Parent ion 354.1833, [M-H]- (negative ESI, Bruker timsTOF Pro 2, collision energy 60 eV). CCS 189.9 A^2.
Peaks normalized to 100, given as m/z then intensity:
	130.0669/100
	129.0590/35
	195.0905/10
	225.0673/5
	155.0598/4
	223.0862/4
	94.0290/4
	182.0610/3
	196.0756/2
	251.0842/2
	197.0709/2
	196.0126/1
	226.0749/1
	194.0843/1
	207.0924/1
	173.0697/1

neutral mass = 355.1896
fragments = 225.0673 C13H9N2O2-, 130.0669 C9H8N-, 129.0590 C9H7N-, 94.0290 C5H4NO-
formula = C20H25N3O3
smiles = COC1CC(C(=O)N2CCCC2)N(C(=O)c2cc3ccc(C)cc3[nH]2)C1
name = 2-[(2S,4S)-4-methoxy-2-(pyrrolidine-1-carbonyl)pyrrolidine-1-carbonyl]-6-methyl-1H-indole
